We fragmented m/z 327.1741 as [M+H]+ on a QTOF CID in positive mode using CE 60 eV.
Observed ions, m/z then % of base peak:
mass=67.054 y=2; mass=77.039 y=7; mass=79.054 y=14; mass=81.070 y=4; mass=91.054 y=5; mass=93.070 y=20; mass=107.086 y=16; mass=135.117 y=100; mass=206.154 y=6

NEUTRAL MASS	326.1664
PRECURSOR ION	C16H27N2O3S+
FRAGMENTS	135.117 C10H15+, 107.086 C8H11+, 93.070 C7H9+
FORMULA	C16H26N2O3S
RDBE	5
GROUPS	amide, sulfonamide
NAME	N-[2-(1,1-dioxo-1lambda6,2-thiazolidin-2-yl)ethyl]adamantane-1-carboxamide
SMILES	O=C(NCCN1CCCS1(=O)=O)C12CC3CC(CC(C3)C1)C2
